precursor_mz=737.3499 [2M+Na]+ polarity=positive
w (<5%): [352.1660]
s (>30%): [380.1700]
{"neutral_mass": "357.1801", "formula": "C18H23N5O3", "fragments": "380.1700 C18H23N5NaO3+", "instrument": "Bruker timsTOF Pro 2", "collision_energy": "40 eV", "ccs": "278.5"}
